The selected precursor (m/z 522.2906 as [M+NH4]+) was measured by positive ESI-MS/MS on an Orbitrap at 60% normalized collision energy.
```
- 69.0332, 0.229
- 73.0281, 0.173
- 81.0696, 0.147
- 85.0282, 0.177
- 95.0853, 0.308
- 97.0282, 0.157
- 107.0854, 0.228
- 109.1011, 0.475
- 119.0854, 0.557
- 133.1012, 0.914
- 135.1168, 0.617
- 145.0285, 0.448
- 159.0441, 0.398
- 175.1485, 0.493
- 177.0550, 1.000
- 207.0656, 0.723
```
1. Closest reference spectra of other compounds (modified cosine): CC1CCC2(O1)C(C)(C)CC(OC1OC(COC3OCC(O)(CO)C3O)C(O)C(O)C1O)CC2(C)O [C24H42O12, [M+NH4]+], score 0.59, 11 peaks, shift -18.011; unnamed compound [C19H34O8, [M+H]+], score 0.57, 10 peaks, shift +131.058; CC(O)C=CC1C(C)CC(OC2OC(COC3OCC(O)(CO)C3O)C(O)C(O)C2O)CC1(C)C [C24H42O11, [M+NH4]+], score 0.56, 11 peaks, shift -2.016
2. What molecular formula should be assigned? C24H40O11
3. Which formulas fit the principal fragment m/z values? 175.1485 C13H19+, 135.1168 C10H15+, 133.1012 C10H13+, 119.0854 C9H11+, 109.1011 C8H13+
